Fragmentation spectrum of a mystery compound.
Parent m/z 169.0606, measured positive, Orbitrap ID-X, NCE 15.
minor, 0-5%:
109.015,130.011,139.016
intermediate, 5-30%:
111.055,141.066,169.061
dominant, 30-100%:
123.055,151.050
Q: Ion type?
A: [M+H]+
Q: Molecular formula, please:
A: C7H8N2O3
Q: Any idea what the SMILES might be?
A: Cc1ccc(=O)n(CC(=O)O)n1
